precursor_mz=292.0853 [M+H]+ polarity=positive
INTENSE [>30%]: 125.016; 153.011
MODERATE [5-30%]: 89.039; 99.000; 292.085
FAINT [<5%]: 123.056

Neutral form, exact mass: 291.0775
Formulas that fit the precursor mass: C9H17ClF3N3S (-1.2 ppm), C14H14ClN3O2 (+2.0 ppm), C9H14ClF4N3O (+6.4 ppm), C7H16F3N5S2 (-6.5 ppm); 46 CHNOPSFCl formulas within 10 ppm
Predicted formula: C14H14ClN3O2
PRECURSOR_FORMULA: C14H15ClN3O2+
Identify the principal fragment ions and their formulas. 153.011 C8H6ClO+; 125.016 C7H6Cl+; 89.039 C7H5+
Which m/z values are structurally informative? 125.016 = chlorobenzyl
Annotated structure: Cc1cc(Cl)cc(C(=O)NCc2nnc(C3CC3)o2)c1
MS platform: Bruker timsTOF Pro 2
Energy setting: 20/40/60 eV combined
Collision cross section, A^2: 172.7
